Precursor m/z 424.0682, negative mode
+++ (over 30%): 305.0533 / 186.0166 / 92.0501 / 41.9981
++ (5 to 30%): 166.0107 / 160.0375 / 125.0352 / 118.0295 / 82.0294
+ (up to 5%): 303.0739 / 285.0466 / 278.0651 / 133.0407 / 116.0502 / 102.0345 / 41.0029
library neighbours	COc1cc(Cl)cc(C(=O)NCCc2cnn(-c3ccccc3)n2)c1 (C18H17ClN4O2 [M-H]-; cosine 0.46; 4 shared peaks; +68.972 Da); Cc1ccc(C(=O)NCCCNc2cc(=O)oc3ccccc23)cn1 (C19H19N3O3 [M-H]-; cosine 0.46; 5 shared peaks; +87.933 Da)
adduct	[M+Cl]-
formula	C19H14F3N3O3
diagnostic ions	41.9981 = cyanate
groups	amide, benzene ring, trifluoromethyl
smiles	Cc1cc(C(=O)Nc2cccc(C(=O)Nc3cccc(C(F)(F)F)c3)c2)on1
instrument	Orbitrap ID-X
collision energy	60% (normalized)
